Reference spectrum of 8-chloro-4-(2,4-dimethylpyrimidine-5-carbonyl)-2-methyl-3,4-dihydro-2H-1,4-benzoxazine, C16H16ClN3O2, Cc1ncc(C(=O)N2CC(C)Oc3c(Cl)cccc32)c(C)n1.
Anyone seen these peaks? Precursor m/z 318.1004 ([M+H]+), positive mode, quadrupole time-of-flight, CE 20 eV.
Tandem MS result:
>30%: 277.075, 318.101 | 5-30%: 135.056, 260.048
Ion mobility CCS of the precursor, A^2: 173.6
